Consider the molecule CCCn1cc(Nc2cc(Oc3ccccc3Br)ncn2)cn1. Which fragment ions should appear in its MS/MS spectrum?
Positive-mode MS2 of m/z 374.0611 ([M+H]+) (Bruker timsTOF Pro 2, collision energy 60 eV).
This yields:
INTERMEDIATE	104.0504,134.0358,145.0529,148.0880,154.9498,181.9608
DOMINANT	106.0414,133.0522
CCS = 176.2
